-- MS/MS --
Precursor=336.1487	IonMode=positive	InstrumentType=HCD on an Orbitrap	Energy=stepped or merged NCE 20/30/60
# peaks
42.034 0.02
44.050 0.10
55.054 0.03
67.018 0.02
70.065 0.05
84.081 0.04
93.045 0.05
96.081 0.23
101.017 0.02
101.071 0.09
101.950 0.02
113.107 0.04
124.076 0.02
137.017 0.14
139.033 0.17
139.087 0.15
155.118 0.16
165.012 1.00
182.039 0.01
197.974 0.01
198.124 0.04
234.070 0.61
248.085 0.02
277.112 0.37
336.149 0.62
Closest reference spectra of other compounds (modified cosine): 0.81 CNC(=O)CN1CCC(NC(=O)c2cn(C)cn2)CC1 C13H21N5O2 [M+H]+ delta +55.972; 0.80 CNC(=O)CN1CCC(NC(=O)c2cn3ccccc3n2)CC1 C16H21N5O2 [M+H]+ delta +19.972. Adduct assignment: [M+H]+. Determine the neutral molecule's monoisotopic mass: 335.1416. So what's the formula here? C15H21N5O2S. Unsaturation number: 8. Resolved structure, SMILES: CNC(=O)CN1CCC(NC(=O)c2sc3nccn3c2C)CC1.
